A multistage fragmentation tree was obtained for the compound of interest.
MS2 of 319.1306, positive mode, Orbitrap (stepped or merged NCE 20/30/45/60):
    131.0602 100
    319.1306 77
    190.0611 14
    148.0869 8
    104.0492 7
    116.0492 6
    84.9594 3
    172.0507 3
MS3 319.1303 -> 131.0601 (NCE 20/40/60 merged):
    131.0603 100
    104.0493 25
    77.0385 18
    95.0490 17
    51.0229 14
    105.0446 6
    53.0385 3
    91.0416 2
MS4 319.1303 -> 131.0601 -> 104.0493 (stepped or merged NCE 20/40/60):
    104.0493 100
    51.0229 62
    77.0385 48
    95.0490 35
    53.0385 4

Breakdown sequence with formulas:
C17H15N6O+ -(C9H8N4O)-> C8H7N2+ -(CHN)-> C7H6N+
adduct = [M+H]+
formula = C17H14N6O
smiles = c12ccccc1nc(CNC(=O)c1cc(-c3ccncc3)n[nH]1)[nH]2
